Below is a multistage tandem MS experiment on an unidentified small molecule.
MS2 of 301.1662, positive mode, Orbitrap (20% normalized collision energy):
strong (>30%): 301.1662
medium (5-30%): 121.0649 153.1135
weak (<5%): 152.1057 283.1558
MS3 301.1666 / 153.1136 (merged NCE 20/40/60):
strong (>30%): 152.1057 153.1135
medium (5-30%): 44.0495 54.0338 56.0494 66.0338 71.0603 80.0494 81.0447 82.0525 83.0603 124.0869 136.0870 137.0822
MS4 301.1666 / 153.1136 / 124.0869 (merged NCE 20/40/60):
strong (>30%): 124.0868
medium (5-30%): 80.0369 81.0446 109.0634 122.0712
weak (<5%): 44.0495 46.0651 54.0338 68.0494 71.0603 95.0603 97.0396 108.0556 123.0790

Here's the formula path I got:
C16H21N4O2+, minus C9H8O2 gives C7H13N4+, minus CH3N gives C6H10N3+
1. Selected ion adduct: [M+H]+
2. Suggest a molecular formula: C16H20N4O2
3. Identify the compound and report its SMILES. COc1ccc(CC(=O)NCc2ccnc(N(C)C)n2)cc1
